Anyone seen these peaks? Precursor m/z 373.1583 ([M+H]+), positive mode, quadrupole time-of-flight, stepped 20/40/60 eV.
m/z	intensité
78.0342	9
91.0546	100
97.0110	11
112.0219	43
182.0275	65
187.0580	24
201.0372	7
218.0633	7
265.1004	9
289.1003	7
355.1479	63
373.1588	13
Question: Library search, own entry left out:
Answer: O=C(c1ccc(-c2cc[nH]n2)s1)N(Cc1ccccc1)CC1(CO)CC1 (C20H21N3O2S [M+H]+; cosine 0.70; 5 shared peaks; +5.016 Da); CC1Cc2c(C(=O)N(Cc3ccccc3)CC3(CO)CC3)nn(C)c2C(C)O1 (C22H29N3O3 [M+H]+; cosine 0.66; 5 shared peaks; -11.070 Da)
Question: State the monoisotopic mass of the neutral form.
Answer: 372.1508
Question: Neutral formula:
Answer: C20H24N2O3S
Question: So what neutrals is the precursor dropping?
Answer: H2O (water) to 355.1479
Question: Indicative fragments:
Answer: 91.0546 = benzyl/tropylium
Question: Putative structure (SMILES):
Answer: CC(=O)NCc1ccc(C(=O)N(Cc2ccccc2)CC2(CO)CC2)s1
